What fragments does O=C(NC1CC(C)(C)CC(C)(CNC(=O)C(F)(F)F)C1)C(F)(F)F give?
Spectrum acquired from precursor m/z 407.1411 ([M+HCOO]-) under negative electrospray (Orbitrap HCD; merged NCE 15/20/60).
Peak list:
30-100%: [68.9949; 361.1330]
5-30%: [41.9979 [CNO-]; 291.1306 [C11H17F6N2-]]
